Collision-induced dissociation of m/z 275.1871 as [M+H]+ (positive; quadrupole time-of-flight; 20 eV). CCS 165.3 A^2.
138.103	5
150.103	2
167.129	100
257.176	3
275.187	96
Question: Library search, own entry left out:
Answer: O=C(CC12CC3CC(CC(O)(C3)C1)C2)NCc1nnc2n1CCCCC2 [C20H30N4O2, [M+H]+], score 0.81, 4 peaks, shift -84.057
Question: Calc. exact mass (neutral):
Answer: 274.1794
Question: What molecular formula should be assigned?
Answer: C15H22N4O
Question: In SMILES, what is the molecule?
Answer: Cn1cnnc1C1CCCN(C(=O)CC2C=CCC2)C1
